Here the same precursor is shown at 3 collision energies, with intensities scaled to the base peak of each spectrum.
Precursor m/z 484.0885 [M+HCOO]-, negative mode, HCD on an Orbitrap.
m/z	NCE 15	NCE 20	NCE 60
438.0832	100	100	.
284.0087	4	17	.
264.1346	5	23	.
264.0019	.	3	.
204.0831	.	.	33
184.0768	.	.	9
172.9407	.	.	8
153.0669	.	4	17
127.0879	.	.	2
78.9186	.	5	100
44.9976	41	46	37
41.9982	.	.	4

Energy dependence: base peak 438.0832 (C19H22BrFN3O3-) at low CE -> 78.9186 (Br-) at high CE.
Elemental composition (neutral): C19H23BrFN3O3. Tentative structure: CC1CCNC(=O)C1NC(=O)C1CCCCN1C(=O)c1ccc(Br)c(F)c1.
